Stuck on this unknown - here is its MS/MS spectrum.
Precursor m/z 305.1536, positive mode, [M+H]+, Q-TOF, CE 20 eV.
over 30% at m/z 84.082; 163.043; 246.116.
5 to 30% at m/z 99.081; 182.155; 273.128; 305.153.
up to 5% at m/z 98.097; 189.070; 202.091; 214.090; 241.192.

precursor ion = C13H25N2O4S+
fragments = 273.128 C12H21N2O3S+, 246.116 C11H20NO3S+, 163.043 C6H11O3S+, 99.081 C6H11O+, 84.082 C5H10N+
diagnostic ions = 84.082 = tetrahydropyridinium (piperidine type)
formula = C13H24N2O4S
rdbe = 3
groups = amide; methoxy; sulfonamide; piperidine
smiles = CNC(=O)C1CCCCN1S(=O)(=O)C1(CCOC)CC1
